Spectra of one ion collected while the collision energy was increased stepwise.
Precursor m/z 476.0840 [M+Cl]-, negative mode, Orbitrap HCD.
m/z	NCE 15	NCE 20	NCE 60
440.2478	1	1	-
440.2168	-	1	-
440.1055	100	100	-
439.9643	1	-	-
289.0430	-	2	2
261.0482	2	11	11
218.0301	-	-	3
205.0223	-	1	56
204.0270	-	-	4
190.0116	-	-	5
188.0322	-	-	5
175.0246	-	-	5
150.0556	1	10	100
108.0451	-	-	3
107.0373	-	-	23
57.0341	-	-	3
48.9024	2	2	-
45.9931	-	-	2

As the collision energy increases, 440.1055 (C19H17F3N3O6-) gives way to 150.0556 (C8H8NO2-) as the dominant ion.
FRAGMENTS: 440.1055 C19H17F3N3O6-, 150.0556 C8H8NO2-
FORMULA: C19H18F3N3O6
CLASS: Benzenoids > Benzene and substituted derivatives > Anilides
NAME: Andarine
SMILES: CC(=O)Nc1ccc(OCC(C)(O)C(=O)Nc2ccc([N+](=O)[O-])c(C(F)(F)F)c2)cc1
